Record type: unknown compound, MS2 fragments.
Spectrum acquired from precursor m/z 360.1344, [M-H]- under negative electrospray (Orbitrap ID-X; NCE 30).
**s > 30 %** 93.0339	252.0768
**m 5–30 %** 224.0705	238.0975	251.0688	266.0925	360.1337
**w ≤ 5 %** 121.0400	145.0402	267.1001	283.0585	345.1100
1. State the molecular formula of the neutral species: C21H19N3O3
2. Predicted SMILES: COc1ccc(C=NNC(=O)c2cccnc2)cc1COc1ccccc1
